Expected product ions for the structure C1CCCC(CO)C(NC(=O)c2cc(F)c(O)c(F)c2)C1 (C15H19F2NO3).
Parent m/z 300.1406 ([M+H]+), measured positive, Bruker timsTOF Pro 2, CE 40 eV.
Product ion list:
# Mass	Int.
81.0702	43
101.0206	47
109.1014	88
126.1286	45
129.0150	100
131.0306	73
157.0100	999
174.0368	237
Collision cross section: 168.8
